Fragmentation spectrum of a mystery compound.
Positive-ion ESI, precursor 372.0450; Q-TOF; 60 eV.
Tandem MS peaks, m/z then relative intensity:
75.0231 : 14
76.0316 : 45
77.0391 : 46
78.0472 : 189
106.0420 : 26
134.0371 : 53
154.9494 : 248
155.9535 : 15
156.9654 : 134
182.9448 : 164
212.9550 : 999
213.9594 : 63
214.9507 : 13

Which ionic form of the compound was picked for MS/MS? [M+H]+. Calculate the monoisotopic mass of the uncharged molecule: 371.0368. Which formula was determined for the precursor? C15H19BrNO5+. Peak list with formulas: 212.9550 C8H6BrO2+; 182.9448 C7H4BrO+; 156.9654 C6H6Br+; 154.9494 C6H4Br+; 134.0371 C8H6O2+; 78.0472 C6H6+; 77.0391 C6H5+; 76.0316 C6H4+. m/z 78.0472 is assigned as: C6H6+. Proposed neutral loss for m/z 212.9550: C7H13NO3. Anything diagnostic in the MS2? 77.0391 = phenyl. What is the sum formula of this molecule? C15H18BrNO5. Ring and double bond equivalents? 7. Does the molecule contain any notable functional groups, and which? carboxylic acid; secondary amine; benzene ring; aryl bromide. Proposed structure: O=C(O)CC1(NCc2cc3c(cc2Br)OCO3)CCOCC1.
